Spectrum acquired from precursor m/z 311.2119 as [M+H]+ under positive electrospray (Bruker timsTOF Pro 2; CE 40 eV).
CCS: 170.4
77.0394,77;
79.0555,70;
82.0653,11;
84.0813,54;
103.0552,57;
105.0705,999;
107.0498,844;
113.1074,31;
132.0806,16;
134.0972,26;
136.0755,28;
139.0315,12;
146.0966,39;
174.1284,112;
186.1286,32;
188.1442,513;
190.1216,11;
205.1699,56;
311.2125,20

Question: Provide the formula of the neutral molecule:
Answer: C20H26N2O
Question: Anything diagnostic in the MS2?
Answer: 77.0394 = phenyl
Question: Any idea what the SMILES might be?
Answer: C(NCC1CCN(CCc2ccccc2)C1)c1cccc(O)c1
